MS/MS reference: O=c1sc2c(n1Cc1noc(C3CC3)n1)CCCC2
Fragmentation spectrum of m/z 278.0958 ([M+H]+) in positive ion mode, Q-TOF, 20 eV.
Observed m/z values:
High [>30%] at m/z 168.0485 [C8H10NOS+], 140.0537 [C7H10NS+], 150.1033, 210.0704 [C9H12N3OS+], 218.1294, 278.0969 [C13H16N3O2S+].
Mid [5-30%] at m/z 200.1192.
Low [<5%] at m/z 156.0485 [C7H10NOS+], 167.0645.
